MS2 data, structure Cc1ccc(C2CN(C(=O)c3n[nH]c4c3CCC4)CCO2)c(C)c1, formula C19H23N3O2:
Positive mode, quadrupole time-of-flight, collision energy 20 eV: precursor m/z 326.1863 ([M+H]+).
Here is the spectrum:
178.098 100 C9H12N3O+
326.187 93 C19H24N3O2+
192.139 36 C12H18NO+
174.128 35 C12H16N+
135.056 34 C7H7N2O+
265.134 10 C17H17N2O+
239.155 6
220.108 5 C11H14N3O2+
255.150 4
157.102 4 C12H13+
308.176 3 C19H22N3O+
253.134 3 C16H17N2O+
159.105 2 C11H13N+
CCS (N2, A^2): 178.7
